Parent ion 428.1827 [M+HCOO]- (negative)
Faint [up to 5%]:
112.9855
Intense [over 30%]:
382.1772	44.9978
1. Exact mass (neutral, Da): 383.1845
2. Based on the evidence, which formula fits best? C21H25N3O4
3. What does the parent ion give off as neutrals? CH2O2 (formic acid from the adduct) to 382.1772
4. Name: 7-BUTANAMIDO-2-(FURAN-2-CARBONYL)-N,N-DIMETHYL-1,2,3,4-TETRAHYDROISOQUINOLINE-3-CARBOXAMIDE
5. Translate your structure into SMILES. CCCC(=O)Nc1ccc2c(c1)CN(C(=O)c1ccco1)C(C(=O)N(C)C)C2
6. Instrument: Orbitrap ID-X
7. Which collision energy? NCE 15
